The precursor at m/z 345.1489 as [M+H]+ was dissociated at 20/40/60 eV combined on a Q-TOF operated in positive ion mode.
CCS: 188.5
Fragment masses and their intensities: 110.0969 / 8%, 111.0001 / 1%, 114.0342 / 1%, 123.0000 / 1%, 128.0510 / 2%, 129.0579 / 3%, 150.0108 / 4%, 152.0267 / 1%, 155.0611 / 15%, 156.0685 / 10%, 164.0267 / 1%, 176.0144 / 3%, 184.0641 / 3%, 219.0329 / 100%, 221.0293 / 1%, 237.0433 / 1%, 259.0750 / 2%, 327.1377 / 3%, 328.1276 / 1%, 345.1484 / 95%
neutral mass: 344.1404
precursor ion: C18H22ClN4O+
fragments: 219.0329 C11H8ClN2O+; 156.0685 C10H8N2+; 155.0611 C10H7N2+
formula: C18H21ClN4O
rdbe: 10
smiles: Cc1cc(C(=O)N2CCCC3CNCC32)nn1-c1cccc(Cl)c1
